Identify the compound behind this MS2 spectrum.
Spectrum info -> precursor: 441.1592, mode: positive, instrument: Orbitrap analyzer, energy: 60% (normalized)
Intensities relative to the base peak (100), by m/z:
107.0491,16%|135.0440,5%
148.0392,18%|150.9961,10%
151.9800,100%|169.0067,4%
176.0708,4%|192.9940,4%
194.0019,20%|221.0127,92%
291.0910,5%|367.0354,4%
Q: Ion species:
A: [M+H]+
Q: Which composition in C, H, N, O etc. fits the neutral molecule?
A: C22H24N4O4S
Q: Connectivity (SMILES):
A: CCOc1ccc(C(=O)Cn2nc3n(CCC(C)C)c(=O)c4sccc4n3c2=O)cc1
